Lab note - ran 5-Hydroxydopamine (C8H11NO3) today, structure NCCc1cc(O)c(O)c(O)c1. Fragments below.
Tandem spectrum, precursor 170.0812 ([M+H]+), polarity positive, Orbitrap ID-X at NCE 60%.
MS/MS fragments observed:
m/z, Rel. Int., label
53.038, 9, 
55.018, 8, 
68.997, 11, 
77.038, 13, C6H5+
79.054, 75, C6H7+
89.038, 9, C7H5+
95.049, 69, C6H7O+
107.049, 100, C7H7O+
135.044, 15, C8H7O2+
153.054, 4, C8H9O3+
